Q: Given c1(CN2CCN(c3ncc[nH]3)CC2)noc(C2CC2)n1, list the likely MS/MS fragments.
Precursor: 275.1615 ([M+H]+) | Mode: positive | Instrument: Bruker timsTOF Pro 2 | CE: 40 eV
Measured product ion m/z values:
Big peaks [> 30 %]	84.056 [C3H6N3+] 110.072 [C5H8N3+] 82.065 [C5H8N+] 80.050 [C5H6N+]
Mid-size peaks [5–30 %]	108.056 [C5H6N3+] 96.056 [C4H6N3+] 165.114 [C8H13N4+] 122.072 [C6H8N3+]
Collision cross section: 164.6
